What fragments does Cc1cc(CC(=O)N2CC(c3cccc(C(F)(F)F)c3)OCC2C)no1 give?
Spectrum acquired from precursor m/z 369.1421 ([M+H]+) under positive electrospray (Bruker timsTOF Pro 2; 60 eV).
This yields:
big peaks (over 30%): [96.0448 [C5H6NO+], 141.0515 [C8H7F2+], 148.0562, 168.0623 [C9H8F2N+], 188.0683 [C9H9F3N+]]
mid-size peaks (5 to 30%): [133.0454, 151.0357 [C9H5F2+], 159.0421 [C8H6F3+]]
Ion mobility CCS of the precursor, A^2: 175.4
